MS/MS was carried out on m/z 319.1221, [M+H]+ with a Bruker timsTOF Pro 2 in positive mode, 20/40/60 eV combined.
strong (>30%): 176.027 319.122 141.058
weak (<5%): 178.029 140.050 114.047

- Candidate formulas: C13H12F2N8 (-1.5 ppm), C17H19ClN2O2 (+4.1 ppm), C13H23N2O3PS (-5.9 ppm), C12H17ClF2N6 (-7.2 ppm); 58 CHNOPSFCl formulas within 10 ppm
- Molecular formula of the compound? C17H19ClN2O2
- Determine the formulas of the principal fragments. 176.027 C10H7ClN+, 141.058 C10H7N+
- Which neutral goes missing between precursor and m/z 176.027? C7H13NO2
- Translate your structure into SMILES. COC(=O)C1CN(Cc2ccc(Cl)c3cccnc23)CC1C
